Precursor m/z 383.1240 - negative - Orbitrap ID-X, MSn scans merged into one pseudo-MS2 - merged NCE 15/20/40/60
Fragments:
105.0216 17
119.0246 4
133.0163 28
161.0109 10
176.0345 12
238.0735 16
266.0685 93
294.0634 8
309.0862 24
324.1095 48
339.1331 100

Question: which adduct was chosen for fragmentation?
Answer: [M-H]-
Question: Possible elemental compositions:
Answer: C21H21FN2O2S (+1.3 ppm), C20H20N2O6 (-2.2 ppm), C13H25N2O9P (+3.9 ppm); 64 CHNOPSFCl formulas within 5 ppm
Question: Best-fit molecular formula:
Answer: C20H20N2O6
Question: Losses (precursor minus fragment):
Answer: CO2 (carbon dioxide) to 339.1331
Question: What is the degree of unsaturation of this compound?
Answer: 12
Question: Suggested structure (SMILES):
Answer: COc1cc2cc(C(=O)NC(C(=O)O)c3ccccc3)[nH]c2c(OC)c1OC
